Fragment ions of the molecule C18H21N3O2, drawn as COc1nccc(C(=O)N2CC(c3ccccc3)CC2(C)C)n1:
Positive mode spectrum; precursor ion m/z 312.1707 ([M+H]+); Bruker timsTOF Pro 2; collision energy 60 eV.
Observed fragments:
strong (>30%): 91.0548 [C7H7+] 103.0548 [C8H7+] 109.0402 [C5H5N2O+] 115.0548 [C9H7+] 117.0706 [C9H9+]
medium (5-30%): 77.0392 [C6H5+] 81.0454 [C4H5N2+] 82.0292 [C4H4NO+] 82.0532 [C4H6N2+] 95.0246 [C4H3N2O+] 105.0701 [C8H9+] 111.0559 [C5H7N2O+] 128.0557 129.0704 [C10H9+] 130.0779 [C10H10+] 131.0854 [C10H11+]
Collision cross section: 179.8
